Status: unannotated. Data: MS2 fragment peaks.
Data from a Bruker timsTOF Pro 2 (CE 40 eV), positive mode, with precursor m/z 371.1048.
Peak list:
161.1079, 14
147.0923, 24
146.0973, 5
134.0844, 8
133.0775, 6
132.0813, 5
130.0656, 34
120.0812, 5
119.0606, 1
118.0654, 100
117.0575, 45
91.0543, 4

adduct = [M+H]+
fragments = 130.0656 C9H8N+; 118.0654 C8H8N+; 117.0575 C8H7N+
diagnostic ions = 91.0543 = benzyl/tropylium
formula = C17H17F3N2O2S
rdbe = 9
groups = tertiary amine, aniline nitrogen, sulfonamide, benzene ring, trifluoromethyl
smiles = CN1CCN(S(=O)(=O)c2ccccc2C(F)(F)F)c2ccccc2C1
name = 4-methyl-1-[2-(trifluoromethyl)benzenesulfonyl]-2,3,4,5-tetrahydro-1H-1,4-benzodiazepine
